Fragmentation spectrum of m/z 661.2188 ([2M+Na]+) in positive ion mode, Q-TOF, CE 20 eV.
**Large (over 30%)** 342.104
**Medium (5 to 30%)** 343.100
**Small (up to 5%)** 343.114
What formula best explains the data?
C13H16F3N3O3
